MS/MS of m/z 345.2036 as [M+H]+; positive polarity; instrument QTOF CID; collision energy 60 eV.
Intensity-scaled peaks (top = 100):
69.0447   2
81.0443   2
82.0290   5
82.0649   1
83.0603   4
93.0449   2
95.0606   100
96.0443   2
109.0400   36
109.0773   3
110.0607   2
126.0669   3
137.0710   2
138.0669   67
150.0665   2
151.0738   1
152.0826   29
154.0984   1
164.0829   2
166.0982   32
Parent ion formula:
C17H25N6O2+
m/z 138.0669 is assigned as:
C6H8N3O+
Determine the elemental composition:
C17H24N6O2
Q: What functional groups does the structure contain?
amide, methoxy, pyrazole, pyrimidine
Structure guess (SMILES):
COc1ccnc(N2CCCN(C(=O)CCc3cnn(C)c3)CC2)n1
